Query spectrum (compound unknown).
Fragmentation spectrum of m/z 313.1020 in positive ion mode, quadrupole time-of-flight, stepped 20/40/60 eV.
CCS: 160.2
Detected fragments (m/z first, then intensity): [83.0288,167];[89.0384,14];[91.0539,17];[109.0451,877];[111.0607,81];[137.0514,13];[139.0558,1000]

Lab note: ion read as [M+H]+, so M = 313.1020 - 1.0073 = 312.0947 Da.
Taking C14H17FN2O3S from the 57 candidates at 10 ppm (+1.1 ppm error, RDBE 7).
Explaining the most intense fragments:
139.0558 C8H8FO+, loss of C6H10N2O2S
111.0607 C7H8F+, loss of C7H10N2O3S
109.0451 C7H6F+, loss of C7H12N2O3S; fluorobenzyl
83.0288 C5H4F+, loss of C9H14N2O3S
Fragmentation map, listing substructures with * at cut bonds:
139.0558 *Cc1cc(F)ccc1OC
111.0607 *Cc1cc(F)ccc1*
109.0451 *Cc1cc(F)ccc1*
Correct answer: c1(OC)ccc(F)cc1CSCC(=O)NC(=O)NC1CC1 with formula C14H17FN2O3S
